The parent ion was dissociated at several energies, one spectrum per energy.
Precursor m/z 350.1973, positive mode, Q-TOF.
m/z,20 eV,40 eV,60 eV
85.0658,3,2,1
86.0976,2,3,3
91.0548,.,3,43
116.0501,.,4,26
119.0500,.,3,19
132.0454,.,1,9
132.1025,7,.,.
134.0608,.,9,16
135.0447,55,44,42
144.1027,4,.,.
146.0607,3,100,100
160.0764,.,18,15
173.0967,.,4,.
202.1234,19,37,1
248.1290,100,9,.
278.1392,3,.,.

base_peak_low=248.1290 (C14H18NO3+); base_peak_high=146.0607 (C9H8NO+)
Question: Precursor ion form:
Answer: [M+H]+
Question: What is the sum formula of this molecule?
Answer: C19H27NO5
Question: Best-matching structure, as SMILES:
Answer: CC(C)CC(NC(=O)c1ccccc1COC1CCOCC1)C(=O)O
